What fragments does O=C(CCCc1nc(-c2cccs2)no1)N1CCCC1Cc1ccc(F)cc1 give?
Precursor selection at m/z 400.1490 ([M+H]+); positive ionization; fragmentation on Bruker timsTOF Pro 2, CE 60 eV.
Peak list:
S, above 30% of base peak: 109.045 [C7H6F+]
M, 5-30%: 86.061 [C4H8NO+] 98.060 [C5H8NO+] 125.017 [C5H5N2S+] 135.061 [C9H8F+] 139.033 [C6H7N2S+] 163.092 [C11H12F+] 167.028 [C7H7N2OS+]
Ion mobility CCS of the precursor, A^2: 189.8
